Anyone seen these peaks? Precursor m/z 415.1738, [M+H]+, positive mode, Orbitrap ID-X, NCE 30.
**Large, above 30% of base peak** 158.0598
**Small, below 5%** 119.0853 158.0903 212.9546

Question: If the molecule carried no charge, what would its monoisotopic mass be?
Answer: 414.1667
Question: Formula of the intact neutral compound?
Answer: C22H21F3N4O
Question: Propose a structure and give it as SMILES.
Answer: Cn1cc(C(=O)N2CC3CN(c4ccc(C(F)(F)F)cn4)CC3C2)c2ccccc21
